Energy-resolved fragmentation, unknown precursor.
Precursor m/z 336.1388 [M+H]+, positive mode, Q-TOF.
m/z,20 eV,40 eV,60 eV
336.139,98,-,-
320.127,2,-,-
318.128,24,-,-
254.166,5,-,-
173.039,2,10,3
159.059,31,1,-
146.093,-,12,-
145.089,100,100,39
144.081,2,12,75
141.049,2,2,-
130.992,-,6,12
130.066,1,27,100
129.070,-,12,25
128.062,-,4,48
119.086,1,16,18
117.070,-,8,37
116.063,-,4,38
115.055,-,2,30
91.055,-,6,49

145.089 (C10H11N+) is most intense at low collision energy but is overtaken by 130.066 (C9H8N+) at high collision energy.
fragments: 318.128 C16H20N3O2S+; 145.089 C10H11N+; 144.081 C10H10N+; 130.992 C3H3N2O2S+; 130.066 C9H8N+; 129.070 C10H9+; 128.062 C10H8+; 119.086 C9H11+
formula: C16H21N3O3S
smiles: CC(C)n1cnc(S(=O)(=O)N2CCc3ccccc3C2CO)c1
name: (2-{[1-(propan-2-yl)-1H-imidazol-4-yl]sulfonyl}-1,2,3,4-tetrahydroisoquinolin-1-yl)methanol
